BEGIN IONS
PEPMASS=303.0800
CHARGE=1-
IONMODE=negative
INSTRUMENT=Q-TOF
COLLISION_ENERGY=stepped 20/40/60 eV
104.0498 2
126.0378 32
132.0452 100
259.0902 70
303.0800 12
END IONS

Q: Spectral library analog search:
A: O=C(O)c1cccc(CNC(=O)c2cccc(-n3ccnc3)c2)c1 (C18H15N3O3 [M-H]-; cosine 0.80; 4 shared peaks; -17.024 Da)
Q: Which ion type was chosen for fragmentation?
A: [M-H]-
Q: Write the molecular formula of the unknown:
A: C15H16N2O3S
Q: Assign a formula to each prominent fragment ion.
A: 259.0902 C14H15N2OS-, 132.0452 C8H6NO-, 126.0378 C6H8NS-
Q: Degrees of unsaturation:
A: 9
Q: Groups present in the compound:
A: carboxylic acid, amide, benzene ring, thiazole
Q: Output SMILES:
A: CC(C)c1ncc(C(=O)Nc2ccc(CC(=O)O)cc2)s1
Q: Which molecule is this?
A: 2-{4-[2-(propan-2-yl)-1,3-thiazole-5-amido]phenyl}acetic acid
